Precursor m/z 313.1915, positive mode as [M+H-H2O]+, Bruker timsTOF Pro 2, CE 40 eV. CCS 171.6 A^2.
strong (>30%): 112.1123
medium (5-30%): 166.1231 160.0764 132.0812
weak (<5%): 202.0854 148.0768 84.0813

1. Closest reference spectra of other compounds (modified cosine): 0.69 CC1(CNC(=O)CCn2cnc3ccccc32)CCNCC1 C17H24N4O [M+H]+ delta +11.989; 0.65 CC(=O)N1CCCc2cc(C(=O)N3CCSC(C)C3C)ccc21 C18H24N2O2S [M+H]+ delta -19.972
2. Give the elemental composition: C19H26N2O3
3. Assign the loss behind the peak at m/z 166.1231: C9H9NO
4. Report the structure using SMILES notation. CC(C)(O)C1CCCN1C(=O)CCN1C(=O)CCc2ccccc21
